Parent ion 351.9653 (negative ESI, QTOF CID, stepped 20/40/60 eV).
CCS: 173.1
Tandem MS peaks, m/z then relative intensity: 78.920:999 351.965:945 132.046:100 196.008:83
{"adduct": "[M-H]-", "formula": "C14H12BrNO3S", "fragments": "196.008 C8H6NO3S-, 78.920 Br-", "smiles": "CS(=O)(=O)c1cccc(NC(=O)c2ccccc2Br)c1"}
